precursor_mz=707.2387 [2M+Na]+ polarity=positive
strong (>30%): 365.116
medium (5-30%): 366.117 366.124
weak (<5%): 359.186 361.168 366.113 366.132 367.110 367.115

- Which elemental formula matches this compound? C16H18N6OS
- Which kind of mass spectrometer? Bruker timsTOF Pro 2
- Energy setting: 20 eV
- Collision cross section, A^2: 271.8
